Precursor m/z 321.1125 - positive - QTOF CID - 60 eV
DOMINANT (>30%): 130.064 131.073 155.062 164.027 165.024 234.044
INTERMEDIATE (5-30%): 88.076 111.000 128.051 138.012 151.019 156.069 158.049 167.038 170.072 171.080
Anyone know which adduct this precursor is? [M+H]+. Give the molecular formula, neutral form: C15H17ClN4O2. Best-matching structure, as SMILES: Cc1cc(NC(=O)N2CCOCC2)nn1-c1cccc(Cl)c1.
